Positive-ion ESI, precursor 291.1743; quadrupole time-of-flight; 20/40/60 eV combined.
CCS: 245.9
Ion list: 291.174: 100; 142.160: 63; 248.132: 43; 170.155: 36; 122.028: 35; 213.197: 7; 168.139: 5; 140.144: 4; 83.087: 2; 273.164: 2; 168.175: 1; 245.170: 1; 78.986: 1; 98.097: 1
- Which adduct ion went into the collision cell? [M+H]+
- Neutral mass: 290.1664
- Major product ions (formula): 248.132 C11H22NO3S+, 213.197 C12H25N2O+, 170.155 C10H20NO+, 168.139 C10H18NO+, 142.160 C9H20N+, 140.144 C9H18N+, 122.028 C3H8NO2S+
- Which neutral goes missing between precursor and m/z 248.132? C2H5N
- What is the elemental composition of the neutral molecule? C13H26N2O3S
- In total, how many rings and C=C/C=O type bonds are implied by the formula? 2
- Identify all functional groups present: amide; sulfonamide
- Structure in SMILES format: CCCC1CCCN(C(=O)C(C)NS(C)(=O)=O)CC1
- Which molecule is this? N-[1-oxo-1-(4-propylazepan-1-yl)propan-2-yl]methanesulfonamide
